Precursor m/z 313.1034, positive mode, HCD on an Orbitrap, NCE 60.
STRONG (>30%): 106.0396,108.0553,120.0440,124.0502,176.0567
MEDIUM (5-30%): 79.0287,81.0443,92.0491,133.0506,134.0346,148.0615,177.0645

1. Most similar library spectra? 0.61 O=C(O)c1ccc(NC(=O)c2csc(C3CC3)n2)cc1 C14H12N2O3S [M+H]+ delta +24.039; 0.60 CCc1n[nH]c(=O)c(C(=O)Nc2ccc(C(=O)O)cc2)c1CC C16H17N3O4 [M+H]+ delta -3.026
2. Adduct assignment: [M+H]+
3. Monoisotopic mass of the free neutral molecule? 312.0971
4. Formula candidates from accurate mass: C9H12F4N6O2 (+1.1 ppm), C14H20N2O2S2 (-1.6 ppm), C14H12N6O3 (-3.1 ppm), C14H14F6O (+4.0 ppm), C8H17ClF4N4O2 (-4.8 ppm); 29 CHNOPSFCl formulas within 5 ppm
5. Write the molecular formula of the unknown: C14H12N6O3
6. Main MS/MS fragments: 177.0645 C7H7N5O+; 176.0567 C7H6N5O+; 120.0440 C7H6NO+
7. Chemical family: Organoheterocyclic compounds > Pteridines and derivatives
8. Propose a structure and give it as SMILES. Nc1nc(=O)c2nc(CNc3ccc(C(=O)O)cc3)cnc2[nH]1
9. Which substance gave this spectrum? 4-[(2-amino-4-hydroxypteridin-6-yl)methylamino]benzoic acid
